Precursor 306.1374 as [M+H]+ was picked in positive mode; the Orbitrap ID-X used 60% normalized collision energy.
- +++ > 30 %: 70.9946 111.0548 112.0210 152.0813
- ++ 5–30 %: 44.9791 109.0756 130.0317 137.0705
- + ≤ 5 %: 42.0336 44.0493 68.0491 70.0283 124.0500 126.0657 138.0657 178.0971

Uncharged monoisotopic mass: 305.1310
Precursor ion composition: C14H20N5OS+
What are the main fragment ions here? 178.0971 C9H12N3O+, 152.0813 C7H10N3O+, 137.0705 C7H9N2O+, 112.0210 C5H6NS+, 111.0548 C5H7N2O+
Which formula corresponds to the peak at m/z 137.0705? C7H9N2O+
Going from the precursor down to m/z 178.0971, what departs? C5H8N2S
Determine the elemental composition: C14H19N5OS
Degree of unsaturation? 8
Contained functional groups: methoxy; tertiary amine; piperazine; thiazole; pyrimidine
Inferred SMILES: COc1cc(N2CCN(Cc3csc(C)n3)CC2)ncn1
